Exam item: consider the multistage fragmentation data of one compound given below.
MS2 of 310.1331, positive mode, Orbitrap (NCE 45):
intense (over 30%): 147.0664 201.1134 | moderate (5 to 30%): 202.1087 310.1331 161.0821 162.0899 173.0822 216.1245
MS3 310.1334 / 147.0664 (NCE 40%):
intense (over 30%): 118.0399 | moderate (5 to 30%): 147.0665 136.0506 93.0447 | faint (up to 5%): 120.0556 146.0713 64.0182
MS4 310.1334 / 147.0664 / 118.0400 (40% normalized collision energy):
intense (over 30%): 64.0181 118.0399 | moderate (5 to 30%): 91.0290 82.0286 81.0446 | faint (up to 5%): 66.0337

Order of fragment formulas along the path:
C13H20N5O2S+, minus C6H13NO2S gives C7H7N4+, minus CH3N gives C6H4N3+
Question: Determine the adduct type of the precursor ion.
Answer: [M+H]+
Question: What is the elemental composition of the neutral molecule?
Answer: C13H19N5O2S
Question: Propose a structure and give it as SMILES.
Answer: CN(C1CCN(c2ncnc3[nH]ccc23)CC1)S(C)(=O)=O
